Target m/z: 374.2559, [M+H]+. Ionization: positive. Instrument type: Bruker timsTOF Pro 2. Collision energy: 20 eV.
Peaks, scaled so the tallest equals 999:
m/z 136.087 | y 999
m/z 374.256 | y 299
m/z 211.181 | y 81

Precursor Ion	C20H32N5O2+
Fragments	211.181 C12H23N2O+; 136.087 C7H10N3+
Formula	C20H31N5O2
Rdbe	8
Smiles	Cn1ncc2c1CCNC2C(=O)N1CCC(NC(=O)CC2CCCC2)CC1
